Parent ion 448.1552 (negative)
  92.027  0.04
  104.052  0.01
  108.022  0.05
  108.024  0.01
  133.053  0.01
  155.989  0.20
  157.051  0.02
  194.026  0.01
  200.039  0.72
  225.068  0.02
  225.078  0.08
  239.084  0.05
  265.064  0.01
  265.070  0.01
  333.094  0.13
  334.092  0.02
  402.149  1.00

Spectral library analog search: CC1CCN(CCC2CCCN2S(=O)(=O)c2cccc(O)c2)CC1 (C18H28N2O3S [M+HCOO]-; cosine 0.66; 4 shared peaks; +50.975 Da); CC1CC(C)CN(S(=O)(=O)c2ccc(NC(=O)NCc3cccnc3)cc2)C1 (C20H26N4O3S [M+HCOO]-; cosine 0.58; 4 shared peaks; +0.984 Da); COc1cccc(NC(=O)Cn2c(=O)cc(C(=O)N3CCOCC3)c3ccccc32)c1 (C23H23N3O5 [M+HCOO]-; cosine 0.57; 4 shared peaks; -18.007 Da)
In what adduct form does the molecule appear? [M+HCOO]-
Determine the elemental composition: C20H25N3O4S
Main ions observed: 402.149 C20H24N3O4S-
Name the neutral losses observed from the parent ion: CH2O2 (formic acid from the adduct) to 402.149
IHD? 10
Inferred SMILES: CN(C)S(=O)(=O)c1ccc(N2CCOCC2)c(C(=O)NCc2ccccc2)c1
Instrument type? Bruker timsTOF Pro 2
CE: stepped 20/40/60 eV
Collision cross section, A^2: 199.4
